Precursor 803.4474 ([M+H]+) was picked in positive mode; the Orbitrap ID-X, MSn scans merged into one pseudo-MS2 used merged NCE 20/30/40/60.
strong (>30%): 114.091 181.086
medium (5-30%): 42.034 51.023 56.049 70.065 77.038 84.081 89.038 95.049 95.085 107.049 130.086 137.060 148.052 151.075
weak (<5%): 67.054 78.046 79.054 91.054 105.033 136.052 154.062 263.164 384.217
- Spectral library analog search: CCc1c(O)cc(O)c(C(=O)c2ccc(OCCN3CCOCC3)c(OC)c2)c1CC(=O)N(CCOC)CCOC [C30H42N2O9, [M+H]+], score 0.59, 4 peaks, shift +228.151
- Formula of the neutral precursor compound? C46H62N2O10
- What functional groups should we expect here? ester; amide; methoxy; tertiary amine; benzene ring; piperidine; morpholine
- Name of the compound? SAFit2
- In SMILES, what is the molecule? COc1ccc(CCC(OC(=O)C2CCCCN2C(=O)C(c2cc(OC)c(OC)c(OC)c2)C2CCCCC2)c2cccc(OCCN3CCOCC3)c2)cc1OC
